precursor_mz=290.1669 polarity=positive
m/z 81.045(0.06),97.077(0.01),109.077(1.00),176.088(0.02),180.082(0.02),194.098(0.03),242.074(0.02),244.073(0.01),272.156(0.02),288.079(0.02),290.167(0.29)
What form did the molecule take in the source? [M+H]+. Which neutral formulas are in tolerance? C8H22ClF2N7 (+1.0 ppm), C16H20FN3O (+2.0 ppm), C14H25FNO2P (-3.7 ppm), C11H23N5O2S (+8.2 ppm); 13 CHNOPSFCl formulas within 10 ppm. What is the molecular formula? C16H20FN3O. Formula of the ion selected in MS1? C16H21FN3O+. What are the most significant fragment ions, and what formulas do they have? 81.045 C4H5N2+. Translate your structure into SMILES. c1cnn(CC)c1CN1CC(O)CC1c1ccc(F)cc1. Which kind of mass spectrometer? Bruker timsTOF Pro 2. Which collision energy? 20 eV. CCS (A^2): 164.5.
